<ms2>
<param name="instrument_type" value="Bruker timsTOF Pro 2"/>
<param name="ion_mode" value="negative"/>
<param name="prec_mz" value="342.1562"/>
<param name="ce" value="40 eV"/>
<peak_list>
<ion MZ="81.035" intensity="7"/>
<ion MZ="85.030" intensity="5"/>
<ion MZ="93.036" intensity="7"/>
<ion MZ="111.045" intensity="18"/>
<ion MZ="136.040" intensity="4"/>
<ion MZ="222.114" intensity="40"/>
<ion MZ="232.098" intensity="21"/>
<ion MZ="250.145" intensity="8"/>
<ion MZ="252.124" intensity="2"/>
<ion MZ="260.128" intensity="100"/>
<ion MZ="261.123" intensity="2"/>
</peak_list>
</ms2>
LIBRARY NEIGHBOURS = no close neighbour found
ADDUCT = [M+HCOO]-
FORMULA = C15H23NO5
FRAGMENTS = 260.128 C15H18NO3-, 232.098 C13H14NO3-, 222.114 C12H16NO3-
SMILES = O=C(NC1CCOC2(CCC2)C1)C1=CC(O)C(O)C(O)C1
NAME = (3R,4S,5R)-3,4,5-trihydroxy-N-{5-oxaspiro[3.5]nonan-8-yl}cyclohex-1-ene-1-carboxamide
